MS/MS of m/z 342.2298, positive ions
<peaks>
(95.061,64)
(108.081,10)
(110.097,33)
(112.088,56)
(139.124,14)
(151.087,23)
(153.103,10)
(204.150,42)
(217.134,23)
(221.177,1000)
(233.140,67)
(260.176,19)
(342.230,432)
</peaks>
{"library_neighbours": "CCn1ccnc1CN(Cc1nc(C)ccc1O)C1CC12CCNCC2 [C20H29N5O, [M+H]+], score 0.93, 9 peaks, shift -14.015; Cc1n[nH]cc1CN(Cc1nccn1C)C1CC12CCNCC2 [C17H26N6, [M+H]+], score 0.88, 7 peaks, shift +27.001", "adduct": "[M+H]+", "candidate_formulas": "C16H28FN5O2 (-0.5 ppm), C18H32ClN3O (-2.5 ppm), C19H27N5O (+2.8 ppm), C15H32FNO6 (+3.4 ppm), C14H33FN3O3P (-5.4 ppm); 17 CHNOPSFCl formulas within 10 ppm", "formula": "C19H27N5O", "fragments": "233.140 C12H17N4O+; 221.177 C12H21N4+; 95.061 C5H7N2+", "groups": "secondary amine; tertiary amine; pyridine; piperidine; imidazole", "smiles": "Cc1ccc(O)c(CN(Cc2nccn2C)C2CC23CCNCC3)n1", "instrument": "Bruker timsTOF Pro 2", "collision_energy": "20 eV", "ccs": "177.5"}
